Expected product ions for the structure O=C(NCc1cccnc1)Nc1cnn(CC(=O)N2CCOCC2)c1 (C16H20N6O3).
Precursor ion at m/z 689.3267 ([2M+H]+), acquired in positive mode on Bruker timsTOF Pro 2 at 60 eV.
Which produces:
92.051 89 C6H6N+
100.076 33 C5H10NO+
109.076 183 C6H9N2+
135.055 69 C7H7N2O+
139.058 28
211.120 106 C9H15N4O2+
237.099 353 C10H13N4O3+
328.140 313 C16H18N5O3+
345.168 999 C16H21N6O3+
CCS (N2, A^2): 255.0
